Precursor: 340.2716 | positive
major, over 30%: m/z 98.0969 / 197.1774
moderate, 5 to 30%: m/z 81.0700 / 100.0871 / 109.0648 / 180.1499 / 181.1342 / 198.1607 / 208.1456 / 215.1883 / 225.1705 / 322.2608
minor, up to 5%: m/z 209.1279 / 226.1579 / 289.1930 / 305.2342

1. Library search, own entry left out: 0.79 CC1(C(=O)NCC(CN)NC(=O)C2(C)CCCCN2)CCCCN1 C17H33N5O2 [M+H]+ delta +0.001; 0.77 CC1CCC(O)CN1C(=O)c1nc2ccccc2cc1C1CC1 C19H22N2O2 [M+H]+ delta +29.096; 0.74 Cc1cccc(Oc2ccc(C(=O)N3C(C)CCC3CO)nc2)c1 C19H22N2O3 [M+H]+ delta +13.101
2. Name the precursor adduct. [M+H]+
3. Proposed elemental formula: C17H33N5O2
4. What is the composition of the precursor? C17H34N5O2+
5. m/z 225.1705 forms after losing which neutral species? C6H13NO
6. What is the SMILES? NCC(CNC(=O)C1(N)CCCCC1)NC(=O)C1(N)CCCCC1
7. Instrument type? Bruker timsTOF Pro 2
8. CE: 40 eV
9. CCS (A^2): 193.4
